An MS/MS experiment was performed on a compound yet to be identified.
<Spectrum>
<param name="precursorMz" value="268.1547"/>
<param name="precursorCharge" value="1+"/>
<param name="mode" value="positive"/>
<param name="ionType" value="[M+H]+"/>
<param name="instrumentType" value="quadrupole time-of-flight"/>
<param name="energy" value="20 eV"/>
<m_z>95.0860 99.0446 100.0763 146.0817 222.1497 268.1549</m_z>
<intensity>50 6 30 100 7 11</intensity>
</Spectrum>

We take [M+H]+, so the intact neutral weighs 268.1547 - 1.0073 = 267.1474 Da.
At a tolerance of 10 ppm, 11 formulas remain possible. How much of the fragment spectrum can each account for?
C14H21NO4 +1.4 ppm, 100%
C11H22FNO5 -2.9 ppm, 71%
C8H22N5O3P +5.2 ppm, 100%
C7H18FN7O3 +7.1 ppm, 96%
Fragment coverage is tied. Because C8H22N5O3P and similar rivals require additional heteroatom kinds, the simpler C14H21NO4 is chosen (+1.4 ppm; RDBE 5).
Which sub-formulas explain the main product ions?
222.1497 C13H20NO2+, loss of formic acid (or H2O + CO) (CH2O2)
146.0817 C6H12NO3+, loss of C8H10O
100.0763 C5H10NO+, loss of C9H12O3
99.0446 C5H7O2+, loss of C9H15NO2
95.0860 C7H11+, loss of C7H11NO4
Proposed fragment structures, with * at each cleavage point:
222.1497 *C1(NC(=O)CC2=CCCCC2)CCOCC1
146.0817 *NC1(C(=O)O)CCOCC1
100.0763 *NC1(*)CCOCC1
95.0860 *CC1=CCCCC1
Result: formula C14H21NO4, SMILES N(C(=O)CC1=CCCCC1)C1(C(=O)O)CCOCC1
